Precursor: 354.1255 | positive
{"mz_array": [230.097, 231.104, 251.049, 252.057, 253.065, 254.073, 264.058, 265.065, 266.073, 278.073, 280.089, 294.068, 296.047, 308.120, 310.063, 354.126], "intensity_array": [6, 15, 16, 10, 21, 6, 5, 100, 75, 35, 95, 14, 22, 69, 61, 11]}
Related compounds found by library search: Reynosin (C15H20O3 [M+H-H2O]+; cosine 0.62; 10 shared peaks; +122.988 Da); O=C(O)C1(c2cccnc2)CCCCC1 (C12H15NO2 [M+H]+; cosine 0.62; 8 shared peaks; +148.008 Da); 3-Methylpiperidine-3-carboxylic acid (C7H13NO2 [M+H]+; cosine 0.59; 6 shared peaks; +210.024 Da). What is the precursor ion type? [M+H]+. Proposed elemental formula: C21H20ClNO2. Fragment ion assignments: 310.063 C18H13ClNO2+, 308.120 C20H19ClN+, 280.089 C18H15ClN+, 278.073 C18H13ClN+, 266.073 C17H13ClN+. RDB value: 12. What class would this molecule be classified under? Phenylquinolines. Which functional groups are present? carboxylic acid; benzene ring; pyridine; aryl chloride. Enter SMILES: CCCC(C(=O)O)c1c(C)nc2ccc(Cl)cc2c1-c1ccccc1. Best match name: HIV-1 integrase inhibitor 2. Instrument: Orbitrap ID-X. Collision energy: NCE 60%.
